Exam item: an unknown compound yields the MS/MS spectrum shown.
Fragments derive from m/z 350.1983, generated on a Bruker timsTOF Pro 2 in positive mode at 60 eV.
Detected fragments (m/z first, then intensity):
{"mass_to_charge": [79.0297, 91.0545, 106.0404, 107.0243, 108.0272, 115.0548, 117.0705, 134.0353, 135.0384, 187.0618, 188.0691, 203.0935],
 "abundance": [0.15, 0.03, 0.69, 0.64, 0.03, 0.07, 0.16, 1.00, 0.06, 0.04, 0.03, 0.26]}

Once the [M+H]+ adduct is accounted for, M = 350.1983 - 1.0073 = 349.1910 Da.
How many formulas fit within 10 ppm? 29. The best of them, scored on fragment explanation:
C17H24FN5O2 -1.1 ppm, 97%
C20H23N5O +2.2 ppm, 97%
C18H28N3O2P -2.5 ppm, 87%
C17H27N5OS -7.5 ppm, 97%
Tied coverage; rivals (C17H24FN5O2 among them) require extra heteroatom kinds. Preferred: C20H23N5O, +2.2 ppm, RDBE 12.
Given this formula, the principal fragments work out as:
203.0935 C10H11N4O+, loss of C10H13N
187.0618 C9H7N4O+, loss of C11H17N
117.0705 C9H9+, loss of C11H15N5O
115.0548 C9H7+, loss of C11H17N5O
79.0297 C4H3N2+, loss of C16H21N3O
Substructures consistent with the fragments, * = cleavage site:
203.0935 *C(=O)Nc1ccc2nnc(C(C)C)n2c1
117.0705 *C1CCc2ccccc21
115.0548 *C1CCc2ccccc21
In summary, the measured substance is C(=O)(Nc1ccc2nnc(C(C)C)n2c1)N(C)C1CCc2ccccc21, of composition C20H23N5O.
